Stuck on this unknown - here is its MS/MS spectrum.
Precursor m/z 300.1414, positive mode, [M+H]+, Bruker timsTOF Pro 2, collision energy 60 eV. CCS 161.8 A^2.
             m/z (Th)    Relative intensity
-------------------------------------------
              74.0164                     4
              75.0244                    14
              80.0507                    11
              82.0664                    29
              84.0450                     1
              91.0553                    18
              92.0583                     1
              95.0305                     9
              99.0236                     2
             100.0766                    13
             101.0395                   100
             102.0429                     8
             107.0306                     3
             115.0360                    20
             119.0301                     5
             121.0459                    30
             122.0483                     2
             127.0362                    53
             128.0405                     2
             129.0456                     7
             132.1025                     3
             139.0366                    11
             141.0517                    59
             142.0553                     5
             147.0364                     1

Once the [M+H]+ adduct is accounted for, M = 300.1414 - 1.0073 = 299.1341 Da.
Mass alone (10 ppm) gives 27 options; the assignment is C15H19F2NO3, error +2.8 ppm, RDBE 6.
Peak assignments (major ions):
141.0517 C8H7F2+, loss of C7H13NO3
127.0362 C7H5F2+, loss of C8H15NO3
115.0360 C6H5F2+, loss of C9H15NO3
100.0766 C5H10NO+, loss of C10H10F2O2
82.0664 C5H8N+, loss of C10H12F2O3
Parts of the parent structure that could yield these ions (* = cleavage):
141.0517 *CCc1cccc(F)c1F
127.0362 *Cc1cccc(F)c1F
115.0360 *c1cccc(F)c1F
Structure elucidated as COC1CC(CO)N(C(=O)CCc2cccc(F)c2F)C1; its formula is C15H19F2NO3.
